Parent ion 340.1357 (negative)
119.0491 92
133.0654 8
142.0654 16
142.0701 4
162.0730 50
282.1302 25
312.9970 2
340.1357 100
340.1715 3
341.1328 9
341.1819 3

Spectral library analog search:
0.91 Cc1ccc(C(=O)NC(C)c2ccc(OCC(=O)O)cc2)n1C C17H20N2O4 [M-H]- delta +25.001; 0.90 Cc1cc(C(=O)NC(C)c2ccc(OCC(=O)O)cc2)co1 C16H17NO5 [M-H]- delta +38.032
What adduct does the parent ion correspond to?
[M-H]-
What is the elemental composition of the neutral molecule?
C17H21F2NO4
What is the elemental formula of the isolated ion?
C17H20F2NO4-
Structure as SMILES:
CC(NC(=O)C1CCC(F)(F)CC1)c1ccc(OCC(=O)O)cc1
Title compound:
2-(4-{1-[(4,4-difluorocyclohexyl)formamido]ethyl}phenoxy)acetic acid
Which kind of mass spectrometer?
Bruker timsTOF Pro 2
Energy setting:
20 eV
Collision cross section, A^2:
199.2
